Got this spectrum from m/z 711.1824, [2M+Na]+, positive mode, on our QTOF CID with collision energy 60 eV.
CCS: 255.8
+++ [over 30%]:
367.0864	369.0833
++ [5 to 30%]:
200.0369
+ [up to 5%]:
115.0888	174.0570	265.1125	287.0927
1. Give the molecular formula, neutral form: C15H21ClN2O3S
2. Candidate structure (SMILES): CC(CCS(C)(=O)=O)NC(=O)NC1CCc2c(Cl)cccc21
